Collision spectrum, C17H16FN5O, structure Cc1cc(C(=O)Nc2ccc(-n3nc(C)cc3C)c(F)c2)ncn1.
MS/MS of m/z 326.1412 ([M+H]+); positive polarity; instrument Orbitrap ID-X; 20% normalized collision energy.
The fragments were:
[
326.1410, 100 (C17H17FN5O+)
232.0882, 13 (C12H11FN3O+)
95.0602, 3 (C5H7N2+)
]
